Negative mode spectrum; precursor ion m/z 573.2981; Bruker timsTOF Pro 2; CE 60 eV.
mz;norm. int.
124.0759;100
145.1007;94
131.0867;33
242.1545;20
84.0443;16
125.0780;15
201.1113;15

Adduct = [2M-H]-
Formula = C17H21NO3
Fragments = 242.1545 C16H20NO-, 145.1007 C11H13-, 131.0867 C10H11-, 124.0759 C7H10NO-, 84.0443 C4H6NO-
Smiles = c1(C2CC(C)N(C(=O)C3(C(=O)O)CC3)C2)ccccc1C
